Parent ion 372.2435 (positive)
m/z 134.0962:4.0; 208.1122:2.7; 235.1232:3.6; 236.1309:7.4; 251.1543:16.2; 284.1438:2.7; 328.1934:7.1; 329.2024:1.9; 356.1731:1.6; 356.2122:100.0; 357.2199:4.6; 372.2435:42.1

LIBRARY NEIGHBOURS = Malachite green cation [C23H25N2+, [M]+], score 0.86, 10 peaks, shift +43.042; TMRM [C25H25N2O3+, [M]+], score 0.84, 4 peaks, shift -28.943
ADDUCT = [M]+
FORMULA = C25H30N3+
FRAGMENTS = 357.2199 C24H27N3+; 356.2122 C24H26N3+; 328.1934 C23H24N2+; 251.1543 C17H19N2+; 236.1309 C16H16N2+
GROUPS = aniline nitrogen; benzene ring
SMILES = CN(C)c1ccc(C(=C2C=CC(=[N+](C)C)C=C2)c2ccc(N(C)C)cc2)cc1
NAME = Gentian violet cation
INSTRUMENT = Orbitrap ID-X
COLLISION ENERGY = NCE 60
